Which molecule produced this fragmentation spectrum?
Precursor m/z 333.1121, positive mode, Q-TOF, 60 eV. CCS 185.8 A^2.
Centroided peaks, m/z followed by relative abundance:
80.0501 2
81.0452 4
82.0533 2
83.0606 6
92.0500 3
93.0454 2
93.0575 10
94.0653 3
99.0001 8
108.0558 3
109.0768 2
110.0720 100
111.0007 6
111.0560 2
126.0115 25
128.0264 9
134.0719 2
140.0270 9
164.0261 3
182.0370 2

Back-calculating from [M+H]+, 333.1121 - 1.0073 yields a neutral mass of 332.1048 Da.
Q: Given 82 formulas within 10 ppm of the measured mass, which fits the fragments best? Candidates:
C9H17ClN10S +0.4 ppm, 100%
C11H14F2N6O4 +1.1 ppm, 100%
C14H16N6O2S -2.2 ppm, 100%
C16H17ClN4O2 +2.5 ppm, 100%
C15H17N4O3P +3.0 ppm, 100%
Candidates C16H17ClN4O2 and C9H17ClN10S explain the spectrum equally; C16H17ClN4O2 is correct (+2.5 ppm, RDBE 10).
Explaining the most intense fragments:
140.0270 C7H7ClN+, loss of C9H11N3O2
128.0264 C6H7ClN+, loss of C10H11N3O2
126.0115 C6H5ClN+, loss of C10H13N3O2
110.0720 C5H8N3+, loss of C11H10ClNO2
93.0575 C6H7N+, loss of C10H11ClN3O2
Hit: N-(4-chlorophenyl)-1-(1-methyl-1H-pyrazol-4-yl)-6-oxopiperidine-3-carboxamide, C16H17ClN4O2, Cn1cc(N2CC(C(=O)Nc3ccc(Cl)cc3)CCC2=O)cn1
